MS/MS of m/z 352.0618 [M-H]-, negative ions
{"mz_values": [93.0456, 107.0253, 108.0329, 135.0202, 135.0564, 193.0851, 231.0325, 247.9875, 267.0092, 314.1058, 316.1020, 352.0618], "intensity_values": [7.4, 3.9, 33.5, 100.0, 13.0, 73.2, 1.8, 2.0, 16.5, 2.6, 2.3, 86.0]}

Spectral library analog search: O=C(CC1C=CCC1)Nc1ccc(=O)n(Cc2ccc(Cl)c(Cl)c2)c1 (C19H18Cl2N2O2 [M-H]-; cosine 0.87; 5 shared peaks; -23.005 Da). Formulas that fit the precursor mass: C9H18F2NO9P (+1.0 ppm), C15H17ClN3O3P (-1.5 ppm), C11H22ClF2NO3S2 (-2.0 ppm), C16H17Cl2N3O2 (-2.0 ppm), C11H19ClF3NO4S (+4.3 ppm); 61 CHNOPSFCl formulas within 5 ppm. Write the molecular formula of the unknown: C16H17Cl2N3O2. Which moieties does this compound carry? amide; primary amine; benzene ring; pyridine; aryl chloride. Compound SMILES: CC(N)CC(=O)Nc1ccc(=O)n(Cc2ccc(Cl)c(Cl)c2)c1. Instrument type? Orbitrap ID-X. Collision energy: merged NCE 20/30/60.
